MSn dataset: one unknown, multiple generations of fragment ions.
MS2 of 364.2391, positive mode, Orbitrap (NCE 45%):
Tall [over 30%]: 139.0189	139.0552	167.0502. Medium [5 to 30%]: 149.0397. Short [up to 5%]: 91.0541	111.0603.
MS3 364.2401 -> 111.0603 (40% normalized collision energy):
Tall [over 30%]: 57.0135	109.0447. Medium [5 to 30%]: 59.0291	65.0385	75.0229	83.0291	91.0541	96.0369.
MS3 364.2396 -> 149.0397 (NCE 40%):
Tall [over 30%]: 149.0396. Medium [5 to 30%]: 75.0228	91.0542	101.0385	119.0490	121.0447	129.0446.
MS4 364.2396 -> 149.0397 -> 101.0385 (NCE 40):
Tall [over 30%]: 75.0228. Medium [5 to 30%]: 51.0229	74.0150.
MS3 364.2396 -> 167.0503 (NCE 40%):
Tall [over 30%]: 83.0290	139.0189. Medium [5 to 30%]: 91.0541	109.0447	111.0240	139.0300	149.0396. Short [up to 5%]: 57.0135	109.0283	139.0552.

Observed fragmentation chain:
C20H31FN3O2+ -(C13H23N3O2)-> C7H8F+
C20H31FN3O2+ -(C11H25N3O)-> C9H6FO+ -(CHFO)-> C8H5+
C20H31FN3O2+ -(C11H23N3)-> C9H8FO2+
{"adduct": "[M+H]+", "formula": "C20H30FN3O2", "smiles": "CCOc1c(F)cccc1C(=O)N1CCC(CN2CCN(C)CC2)CC1"}
